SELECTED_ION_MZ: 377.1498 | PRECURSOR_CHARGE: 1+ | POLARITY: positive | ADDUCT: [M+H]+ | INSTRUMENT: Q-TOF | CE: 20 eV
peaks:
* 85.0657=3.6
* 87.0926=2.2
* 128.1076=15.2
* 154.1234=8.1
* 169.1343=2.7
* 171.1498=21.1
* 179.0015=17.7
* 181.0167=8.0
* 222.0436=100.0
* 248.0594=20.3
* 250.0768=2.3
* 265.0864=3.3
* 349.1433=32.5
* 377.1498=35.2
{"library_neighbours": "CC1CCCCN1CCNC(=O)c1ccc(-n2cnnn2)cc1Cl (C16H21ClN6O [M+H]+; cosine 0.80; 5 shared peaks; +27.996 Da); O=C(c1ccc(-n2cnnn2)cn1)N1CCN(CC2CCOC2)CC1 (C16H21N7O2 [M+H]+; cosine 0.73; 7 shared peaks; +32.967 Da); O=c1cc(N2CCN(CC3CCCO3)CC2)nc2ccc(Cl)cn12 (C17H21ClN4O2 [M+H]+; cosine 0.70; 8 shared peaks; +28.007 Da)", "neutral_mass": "376.1415", "formula": "C17H21ClN6O2", "fragments": "171.1498 C9H19N2O+, 154.1234 C9H16NO+, 128.1076 C7H14NO+", "smiles": "C1CCC(CN2CCN(C(=O)c3cc(Cl)ccc3-n3cnnn3)CC2)O1"}
